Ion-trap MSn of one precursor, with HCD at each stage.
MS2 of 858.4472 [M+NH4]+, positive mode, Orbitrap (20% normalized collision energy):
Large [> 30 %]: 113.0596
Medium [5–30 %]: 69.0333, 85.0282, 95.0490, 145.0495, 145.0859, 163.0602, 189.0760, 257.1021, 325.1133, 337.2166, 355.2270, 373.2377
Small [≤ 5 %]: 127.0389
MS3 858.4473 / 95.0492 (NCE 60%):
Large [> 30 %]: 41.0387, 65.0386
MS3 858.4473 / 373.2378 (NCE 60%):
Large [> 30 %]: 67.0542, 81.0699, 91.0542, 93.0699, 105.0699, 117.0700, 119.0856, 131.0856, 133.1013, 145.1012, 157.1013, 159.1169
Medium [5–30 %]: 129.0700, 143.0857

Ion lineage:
C42H68NO17+, minus C36H61NO16 gives C6H7O+
C42H68NO17+, minus C19H35NO13 gives C23H33O4+
Formula	C42H64O17
Smiles	OC1C(OCC2OC(OC3C(C)OC(OC4CCC5(C)C(=CCC6C5CCC5(C)C(C7=CC(=O)OC7)CCC65O)C4)CC3OC)C(O)C(O)C2O)OC(CO)C(O)C1O
